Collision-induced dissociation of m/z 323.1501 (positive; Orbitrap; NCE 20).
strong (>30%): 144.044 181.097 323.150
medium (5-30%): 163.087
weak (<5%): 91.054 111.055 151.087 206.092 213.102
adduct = [M+H]+
neutral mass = 322.1430
fragments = 213.102 C13H13N2O+; 163.087 C9H11N2O+; 144.044 C9H6NO+
formula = C18H18N4O2
groups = amide, benzene ring, indole
smiles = Cc1ccc(=O)n(CC2CN(C(=O)c3ccc4cc[nH]c4c3)C2)n1
